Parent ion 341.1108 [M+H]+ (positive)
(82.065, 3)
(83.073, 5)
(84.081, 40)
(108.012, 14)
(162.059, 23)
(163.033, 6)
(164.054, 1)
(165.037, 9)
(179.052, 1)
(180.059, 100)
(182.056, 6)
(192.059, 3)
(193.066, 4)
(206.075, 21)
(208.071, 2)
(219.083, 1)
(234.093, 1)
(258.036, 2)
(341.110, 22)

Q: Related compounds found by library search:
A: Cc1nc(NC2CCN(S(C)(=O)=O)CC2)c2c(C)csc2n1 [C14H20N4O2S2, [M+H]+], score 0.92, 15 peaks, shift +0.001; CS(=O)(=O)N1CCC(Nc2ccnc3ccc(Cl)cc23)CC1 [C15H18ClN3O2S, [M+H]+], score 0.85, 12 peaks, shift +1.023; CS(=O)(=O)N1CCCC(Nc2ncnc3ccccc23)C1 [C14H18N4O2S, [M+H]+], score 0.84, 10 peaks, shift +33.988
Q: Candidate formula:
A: C14H20N4O2S2
Q: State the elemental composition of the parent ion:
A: C14H21N4O2S2+
Q: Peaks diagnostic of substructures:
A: 84.081 = tetrahydropyridinium (piperidine type)
Q: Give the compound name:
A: N-{6-ethylthieno[2,3-d]pyrimidin-4-yl}-1-methanesulfonylpiperidin-4-amine
Q: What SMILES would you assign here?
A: CCc1cc2c(NC3CCN(S(C)(=O)=O)CC3)ncnc2s1
Q: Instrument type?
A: Bruker timsTOF Pro 2
Q: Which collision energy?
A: 40 eV
Q: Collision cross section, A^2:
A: 175.6
